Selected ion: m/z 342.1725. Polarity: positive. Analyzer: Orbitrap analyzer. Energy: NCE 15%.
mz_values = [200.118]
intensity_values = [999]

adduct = [M+H]+
formula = C18H20FN5O
smiles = Cc1nc(C)c(F)c(OCC2CCN(c3cc(C#N)ccn3)CC2)n1
name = 2-(4-{[(5-fluoro-2,6-dimethylpyrimidin-4-yl)oxy]methyl}piperidin-1-yl)pyridine-4-carbonitrile
